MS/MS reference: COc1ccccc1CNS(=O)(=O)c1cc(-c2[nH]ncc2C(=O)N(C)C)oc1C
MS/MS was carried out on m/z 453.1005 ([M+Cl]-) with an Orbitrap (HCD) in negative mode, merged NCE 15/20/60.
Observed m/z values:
strong (>30%): 79.980 417.124 [C19H21N4O5S-]
medium (5-30%): 63.962 [O2S-] 64.970 112.985 172.027 216.076 311.082 [C12H15N4O4S-]
